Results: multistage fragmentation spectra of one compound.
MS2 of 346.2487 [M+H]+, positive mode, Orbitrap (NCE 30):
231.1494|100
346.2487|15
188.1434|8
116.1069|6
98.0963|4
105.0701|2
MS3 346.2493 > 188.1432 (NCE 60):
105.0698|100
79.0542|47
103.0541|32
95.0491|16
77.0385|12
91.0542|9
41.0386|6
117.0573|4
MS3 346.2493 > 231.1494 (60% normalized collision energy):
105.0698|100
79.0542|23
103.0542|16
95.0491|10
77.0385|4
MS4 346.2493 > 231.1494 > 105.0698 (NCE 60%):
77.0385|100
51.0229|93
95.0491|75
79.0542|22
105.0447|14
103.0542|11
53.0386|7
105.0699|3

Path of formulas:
C20H32N3O2+ -(C7H14N2O2)-> C13H18N+
C20H32N3O2+ -(C6H13NO)-> C14H19N2O+ -(C6H10N2O)-> C8H9+
1. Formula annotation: C20H31N3O2
2. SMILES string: CC1(O)CCCN(C(=O)NC2CCN(CCc3ccccc3)CC2)C1
